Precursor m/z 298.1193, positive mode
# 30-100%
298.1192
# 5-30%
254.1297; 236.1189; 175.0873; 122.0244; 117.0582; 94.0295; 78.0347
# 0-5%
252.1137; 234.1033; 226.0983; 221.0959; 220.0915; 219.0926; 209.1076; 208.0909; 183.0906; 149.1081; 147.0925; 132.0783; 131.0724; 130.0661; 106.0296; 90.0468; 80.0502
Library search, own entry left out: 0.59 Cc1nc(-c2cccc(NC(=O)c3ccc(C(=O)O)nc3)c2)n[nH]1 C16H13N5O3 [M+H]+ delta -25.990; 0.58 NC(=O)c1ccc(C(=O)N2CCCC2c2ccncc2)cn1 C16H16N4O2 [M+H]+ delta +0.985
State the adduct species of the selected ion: [M+H]+
Molecule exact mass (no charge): 297.1113
Which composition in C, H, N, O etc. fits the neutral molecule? C16H15N3O3
PRECURSOR_FORMULA: C16H16N3O3+
What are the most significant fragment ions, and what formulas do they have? 236.1189 C15H14N3+; 117.0582 C8H7N+; 78.0347 C5H4N+
Deduced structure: Cc1ccnc(NC(=O)c2cccc(C(=O)O)n2)c1C1CC1
MS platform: Bruker timsTOF Pro 2
CE: 20/40/60 eV combined
Collision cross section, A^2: 163.8
